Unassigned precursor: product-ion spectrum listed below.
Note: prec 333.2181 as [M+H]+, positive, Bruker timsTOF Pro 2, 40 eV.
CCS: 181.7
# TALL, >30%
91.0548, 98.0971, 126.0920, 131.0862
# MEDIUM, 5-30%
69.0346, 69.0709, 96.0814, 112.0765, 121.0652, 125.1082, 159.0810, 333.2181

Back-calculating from [M+H]+, 333.2181 - 1.0073 yields a neutral mass of 332.2108 Da.
19 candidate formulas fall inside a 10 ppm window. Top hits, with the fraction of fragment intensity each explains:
C12H28N8OS +0.4 ppm, 63%
C19H28N2O3 +2.5 ppm, 89%
C13H29N6O2P +5.6 ppm, 63%
Most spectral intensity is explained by C19H28N2O3; it sits at +2.5 ppm with RDBE 7.
Top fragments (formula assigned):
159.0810 C11H11O+, loss of C8H18N2O2
131.0862 C10H11+, loss of C9H18N2O3
126.0920 C7H12NO+, loss of C12H17NO2
98.0971 C6H12N+, loss of C13H17NO3
91.0548 C7H7+, loss of C12H22N2O3; benzyl/tropylium
Fragment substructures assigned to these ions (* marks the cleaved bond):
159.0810 *C(=O)C(Cc1ccccc1)C(*)C
131.0862 *C(C)C(*)Cc1ccccc1
126.0920 *C(=O)C1CCN(C)C1C
98.0971 *C1CCN(C)C1C
Identity: rac-methyl 2-benzyl-3-{[(2R,3R)-1,2-dimethylpyrrolidin-3-yl]formamido}butanoate, C19H28N2O3, structure COC(=O)C(Cc1ccccc1)C(C)NC(=O)C1CCN(C)C1C.
